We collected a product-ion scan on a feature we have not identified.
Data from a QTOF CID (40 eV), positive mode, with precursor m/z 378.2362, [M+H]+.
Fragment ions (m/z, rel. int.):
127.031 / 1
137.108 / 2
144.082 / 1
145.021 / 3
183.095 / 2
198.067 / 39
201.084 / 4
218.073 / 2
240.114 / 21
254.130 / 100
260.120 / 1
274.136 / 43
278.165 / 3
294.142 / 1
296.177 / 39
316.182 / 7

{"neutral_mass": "377.2279", "precursor_ion": "C21H30F2N3O+", "fragments": "316.182 C18H23FN3O+; 296.177 C18H22N3O+; 274.136 C15H17FN3O+; 201.084 C9H11F2N2O+; 145.021 C5H3F2N2O+", "formula": "C21H29F2N3O", "rdbe": "8", "groups": "amide, benzene ring, pyrazole", "smiles": "CC(C)Cn1cc(C(F)F)c(C(=O)Nc2c(C(C)C)cccc2C(C)C)n1", "name": "N-[2,6-bis(propan-2-yl)phenyl]-4-(difluoromethyl)-1-(2-methylpropyl)-1H-pyrazole-3-carboxamide"}
